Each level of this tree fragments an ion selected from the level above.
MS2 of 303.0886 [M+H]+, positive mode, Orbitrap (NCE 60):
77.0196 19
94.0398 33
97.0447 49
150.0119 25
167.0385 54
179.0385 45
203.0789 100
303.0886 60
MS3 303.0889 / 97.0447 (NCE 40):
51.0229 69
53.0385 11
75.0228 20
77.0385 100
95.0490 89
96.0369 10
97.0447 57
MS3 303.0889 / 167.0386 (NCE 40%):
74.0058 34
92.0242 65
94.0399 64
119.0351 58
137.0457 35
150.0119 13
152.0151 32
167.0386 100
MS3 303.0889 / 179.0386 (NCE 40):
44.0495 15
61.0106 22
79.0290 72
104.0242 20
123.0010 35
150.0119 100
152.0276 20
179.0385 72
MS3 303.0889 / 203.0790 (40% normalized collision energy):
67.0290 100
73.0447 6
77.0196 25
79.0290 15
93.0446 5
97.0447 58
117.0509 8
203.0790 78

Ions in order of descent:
C12H14F3N4S+, minus C6H8F2N4S gives C6H6F+
C12H14F3N4S+, minus C6H7F3 gives C6H7N4S+
C12H14F3N4S+, minus C5H7F3 gives C7H7N4S+
Formula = C12H13F3N4S
Smiles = CSc1ncc(C#N)c(N2CCC(C(F)(F)F)CC2)n1
